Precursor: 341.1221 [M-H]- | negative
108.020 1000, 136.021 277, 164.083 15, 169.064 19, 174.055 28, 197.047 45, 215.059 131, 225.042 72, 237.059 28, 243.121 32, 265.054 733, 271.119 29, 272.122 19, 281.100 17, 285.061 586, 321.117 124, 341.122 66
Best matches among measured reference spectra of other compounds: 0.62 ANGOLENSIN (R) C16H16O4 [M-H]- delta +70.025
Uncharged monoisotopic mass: 342.1304
From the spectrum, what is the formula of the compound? C15H17F3N4O2
Tentative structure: CC(C)(C)n1ccc(NC(=O)c2cccc(OCC(F)(F)F)n2)n1
Instrument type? Bruker timsTOF Pro 2
CE: 40 eV
Collision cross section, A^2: 176.6
